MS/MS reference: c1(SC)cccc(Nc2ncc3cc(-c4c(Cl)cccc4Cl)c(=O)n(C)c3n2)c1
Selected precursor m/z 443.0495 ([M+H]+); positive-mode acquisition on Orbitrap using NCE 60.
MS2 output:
m/z 234.033 ... 0.026 / 243.032 ... 0.049 / 255.071 ... 0.028 / 258.043 ... 0.041 / 345.054 ... 0.093 (C19H10ClN4O+) / 361.085 ... 1.000 (C20H14ClN4O+) / 365.062 ... 0.023 (C19H14ClN4S+) / 393.058 ... 0.185 (C20H14ClN4OS+) / 395.047 ... 0.050 (C20H13Cl2N4O+) / 428.027 ... 0.022 (C20H14Cl2N4OS+).
